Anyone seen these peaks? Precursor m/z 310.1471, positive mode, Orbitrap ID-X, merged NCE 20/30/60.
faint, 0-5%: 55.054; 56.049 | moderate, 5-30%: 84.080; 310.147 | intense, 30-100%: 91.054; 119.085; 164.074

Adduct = [M+H]+
Neutral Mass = 309.1399
Fragments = 164.074 C6H14NO2S+, 119.085 C9H11+, 91.054 C7H7+, 84.080 C5H10N+, 56.049 C3H6N+
Formula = C16H23NO3S
Rdbe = 6
Smiles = c1cccc(C(CC)C(=O)N2CCC(S(C)(=O)=O)CC2)c1
